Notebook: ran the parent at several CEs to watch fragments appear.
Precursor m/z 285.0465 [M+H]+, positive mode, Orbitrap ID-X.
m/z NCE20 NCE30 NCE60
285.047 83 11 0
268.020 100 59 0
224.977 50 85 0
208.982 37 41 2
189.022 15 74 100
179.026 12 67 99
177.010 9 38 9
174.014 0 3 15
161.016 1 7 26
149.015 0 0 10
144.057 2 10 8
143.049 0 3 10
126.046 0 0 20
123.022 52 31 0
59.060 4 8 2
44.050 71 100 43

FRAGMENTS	268.020 C12H11ClNO2S+; 224.977 C10H6ClO2S+; 208.982 C10H6ClOS+; 161.016 C10H6Cl+; 126.046 C10H6+; 123.022 C2H7N2O2S+; 44.050 C2H6N+
FORMULA	C12H13ClN2O2S
CLASS	Naphthalenes / Naphthalene sulfonic acids and derivatives
SMILES	NCCNS(=O)(=O)c1cccc2c(Cl)cccc12
